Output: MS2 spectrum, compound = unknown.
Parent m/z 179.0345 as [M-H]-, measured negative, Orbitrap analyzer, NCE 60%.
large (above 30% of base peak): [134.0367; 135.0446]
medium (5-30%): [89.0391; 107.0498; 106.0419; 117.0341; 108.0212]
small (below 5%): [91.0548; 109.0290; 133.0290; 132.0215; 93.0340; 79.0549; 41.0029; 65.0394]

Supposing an [M-H]- ion, M works out to 179.0345 + 1.0073 = 180.0418 Da.
Within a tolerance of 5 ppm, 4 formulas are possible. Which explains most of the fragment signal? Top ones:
C7H10F2OS -1.5 ppm, 11%
C9H8O4 -2.7 ppm, 100%
C10H9FS +4.9 ppm, 13%
Second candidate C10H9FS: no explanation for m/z 134.0367. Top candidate C9H8O4: C8H6O2-.
Formula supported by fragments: C9H8O4, -2.7 ppm, RDBE 6.
Breaking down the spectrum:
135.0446 C8H7O2-, loss of carbon dioxide (CO2)
134.0367 C8H6O2-, loss of CHO2
107.0498 C7H7O-, loss of C2O3
106.0419 C7H6O-, loss of C2HO3
89.0391 C7H5-, loss of C2H2O4
Structural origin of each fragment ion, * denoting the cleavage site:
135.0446 *C=Cc1ccc(O)c(O)c1
134.0367 *C=Cc1ccc(O)c(O)c1
Biosynthetic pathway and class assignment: Shikimates and Phenylpropanoids > Phenylpropanoids (C6-C3) > Cinnamic acids and derivatives
Which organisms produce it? Vitis vinifera, Olea europaea, Actaea racemosa, Malus pumila and 431 more
Compound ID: caffeic acid; molecular formula C9H8O4; SMILES Oc1cc(C=CC(=O)O)ccc1O
